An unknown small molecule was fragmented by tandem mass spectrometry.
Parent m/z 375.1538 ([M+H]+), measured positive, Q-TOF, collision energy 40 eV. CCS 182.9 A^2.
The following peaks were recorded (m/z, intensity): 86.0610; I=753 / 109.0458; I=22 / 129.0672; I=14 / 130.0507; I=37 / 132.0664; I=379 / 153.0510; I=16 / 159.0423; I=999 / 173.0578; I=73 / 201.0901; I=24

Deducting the [M+H]+ adduct from the precursor gives 375.1538 - 1.0073 = 374.1465 Da.
Mass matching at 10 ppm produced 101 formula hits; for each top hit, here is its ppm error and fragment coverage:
C20H23FN2O2S +0.3 ppm, 100%
C12H19FN8O5 +0.7 ppm, 100%
C17H21F3N2O4 +3.2 ppm, 100%
Tied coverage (C17H21F3N2O4 / C12H19FN8O5). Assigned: C17H21F3N2O4 | +3.2 ppm | RDBE 7
The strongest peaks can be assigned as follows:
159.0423 C8H6F3+, loss of C9H16N2O4
132.0664 C5H10NO3+, loss of C12H12F3NO
130.0507 C5H8NO3+, loss of C12H14F3NO
86.0610 C4H8NO+, loss of C13H14F3NO3
Bond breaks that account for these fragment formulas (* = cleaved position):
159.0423 *C(*)c1ccc(C(F)(F)F)cc1
132.0664 *N1CCOC(C(=O)O)C1
130.0507 *N1CCOC(C(=O)O)C1
86.0610 *C1CN(*)CCO1
Everything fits 4-({2-methyl-1-[4-(trifluoromethyl)phenyl]propyl}carbamoyl)morpholine-2-carboxylic acid, C17H21F3N2O4, SMILES O1CCN(C(=O)NC(c2ccc(C(F)(F)F)cc2)C(C)C)CC1C(=O)O.
